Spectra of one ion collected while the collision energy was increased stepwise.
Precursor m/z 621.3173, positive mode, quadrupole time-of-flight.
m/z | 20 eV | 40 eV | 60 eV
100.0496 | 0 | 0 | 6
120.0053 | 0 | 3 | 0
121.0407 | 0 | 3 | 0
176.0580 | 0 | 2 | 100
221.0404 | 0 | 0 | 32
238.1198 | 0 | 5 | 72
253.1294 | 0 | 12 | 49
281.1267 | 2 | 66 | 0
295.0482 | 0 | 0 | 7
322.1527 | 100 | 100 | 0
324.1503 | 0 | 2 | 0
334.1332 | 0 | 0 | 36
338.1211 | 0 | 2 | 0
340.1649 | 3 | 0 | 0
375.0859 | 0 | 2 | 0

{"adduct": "[2M+Na]+", "fragments": "322.1527 C17H21N3NaO2+", "formula": "C17H21N3O2", "smiles": "Cc1ccccc1CC1CN(C(=O)Nc2c(C)noc2C)C1"}
